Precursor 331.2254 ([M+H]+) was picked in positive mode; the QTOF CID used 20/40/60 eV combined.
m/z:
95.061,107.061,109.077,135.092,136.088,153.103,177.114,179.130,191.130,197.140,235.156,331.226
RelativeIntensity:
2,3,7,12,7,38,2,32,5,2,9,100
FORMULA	C17H26N6O
SMILES	Cc1cc(N(C)C)nc(N2CCOC(Cn3nc(C)cc3C)C2)n1
